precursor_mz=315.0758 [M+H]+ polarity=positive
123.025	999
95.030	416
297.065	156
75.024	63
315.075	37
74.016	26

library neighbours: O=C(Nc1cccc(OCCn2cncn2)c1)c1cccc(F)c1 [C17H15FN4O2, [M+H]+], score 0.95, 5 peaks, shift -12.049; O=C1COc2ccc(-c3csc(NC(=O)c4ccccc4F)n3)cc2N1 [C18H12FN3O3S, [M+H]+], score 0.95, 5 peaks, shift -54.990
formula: C14H10F4N2O2
fragments: 297.065 C14H9F4N2O+; 95.030 C6H4F+
smiles: O=C(Nc1cccn(CC(F)(F)F)c1=O)c1ccc(F)cc1
instrument: Bruker timsTOF Pro 2
collision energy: 20/40/60 eV combined
ccs: 162.8
